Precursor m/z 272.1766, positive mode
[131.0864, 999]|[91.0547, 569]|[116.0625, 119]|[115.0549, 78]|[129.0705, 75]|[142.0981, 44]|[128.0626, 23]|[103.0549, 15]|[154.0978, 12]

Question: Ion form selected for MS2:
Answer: [M+H]+
Question: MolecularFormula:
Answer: C16H21N3O
Question: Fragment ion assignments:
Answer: 142.0981 C6H12N3O+; 131.0864 C10H11+; 129.0705 C10H9+; 116.0625 C9H8+; 115.0549 C9H7+; 91.0547 C7H7+
Question: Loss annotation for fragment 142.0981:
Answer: C10H10
Question: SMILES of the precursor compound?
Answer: CC(=Cc1ccccc1)CN1CCN2C(=O)NCC2C1
Question: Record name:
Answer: 7-(2-methyl-3-phenylprop-2-en-1-yl)-octahydroimidazo[1,5-a]pyrazin-3-one
Question: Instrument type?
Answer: Bruker timsTOF Pro 2
Question: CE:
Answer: stepped 20/40/60 eV
Question: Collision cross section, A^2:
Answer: 172.2
